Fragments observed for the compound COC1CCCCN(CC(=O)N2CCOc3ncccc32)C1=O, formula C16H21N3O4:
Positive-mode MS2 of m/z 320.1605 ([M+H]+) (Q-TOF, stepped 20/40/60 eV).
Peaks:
<pre>
78.0343,49;
80.0496,25;
82.0654,47;
92.0502,30;
96.0813,82;
98.0971,226;
109.0766,65;
119.0609,39;
128.0625,35;
128.1078,357;
129.0706,42;
137.0719,975;
156.1028,357;
183.0924,160;
184.0974,1000;
320.1610,250
</pre>
Ion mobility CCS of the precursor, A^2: 173.8
